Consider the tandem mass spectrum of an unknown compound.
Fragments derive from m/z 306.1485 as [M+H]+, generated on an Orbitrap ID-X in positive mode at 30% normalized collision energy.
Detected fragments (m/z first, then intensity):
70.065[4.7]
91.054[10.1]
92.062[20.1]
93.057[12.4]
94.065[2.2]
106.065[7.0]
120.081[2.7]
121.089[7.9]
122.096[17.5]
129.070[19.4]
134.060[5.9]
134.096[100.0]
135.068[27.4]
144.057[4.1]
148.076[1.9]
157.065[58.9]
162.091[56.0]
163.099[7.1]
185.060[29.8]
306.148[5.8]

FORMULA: C20H19NO2
SMILES: CCN(C(=O)COc1ccc2ccccc2c1)c1ccccc1
NAME: N-ethyl-2-(2-naphthyloxy)-N-phenylacetamide
